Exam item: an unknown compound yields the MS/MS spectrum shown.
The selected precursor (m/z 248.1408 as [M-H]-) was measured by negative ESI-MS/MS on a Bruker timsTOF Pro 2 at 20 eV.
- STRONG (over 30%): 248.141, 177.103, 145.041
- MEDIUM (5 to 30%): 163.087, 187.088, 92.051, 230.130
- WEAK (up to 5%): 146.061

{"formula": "C13H19N3O2", "smiles": "N(C(=O)C(C)N)c1ccccc1C(=O)NCCC"}
